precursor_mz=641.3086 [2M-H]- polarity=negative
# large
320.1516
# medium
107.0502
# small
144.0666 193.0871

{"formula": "C17H23NO5", "rdbe": "7", "groups": "carboxylic acid, amide, benzene ring, morpholine", "smiles": "Cc1cccc(OCCCC(=O)N2CCOC(CC(=O)O)C2)c1", "instrument": "Bruker timsTOF Pro 2", "collision_energy": "stepped 20/40/60 eV", "ccs": "249.2"}
